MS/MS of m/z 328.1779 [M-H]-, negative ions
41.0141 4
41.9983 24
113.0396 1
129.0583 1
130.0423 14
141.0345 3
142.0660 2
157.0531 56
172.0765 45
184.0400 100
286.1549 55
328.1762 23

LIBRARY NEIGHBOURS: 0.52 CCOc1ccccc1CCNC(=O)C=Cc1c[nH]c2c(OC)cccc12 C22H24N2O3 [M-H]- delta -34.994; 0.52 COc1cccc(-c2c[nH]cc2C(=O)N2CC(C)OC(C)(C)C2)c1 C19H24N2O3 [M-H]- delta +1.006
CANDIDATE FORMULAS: C17H23N5O2 (0.0 ppm), C17H31NOS2 (+1.4 ppm), C12H26F3N5S (-2.8 ppm), C11H29Cl2N7 (-3.0 ppm); 13 CHNOPSFCl formulas within 5 ppm
FORMULA: C17H23N5O2
DIAGNOSTIC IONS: 41.9983 = cyanate
GROUPS: amide; methoxy; primary amine; guanidine; benzene ring
SMILES: COc1cc(NC(=O)C(N)CCCN=C(N)N)cc2ccccc12
NAME: H-Arg-4MbetaNA
INSTRUMENT: Orbitrap ID-X, MSn scans merged into one pseudo-MS2
COLLISION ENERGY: NCE 20/30/40/60 merged
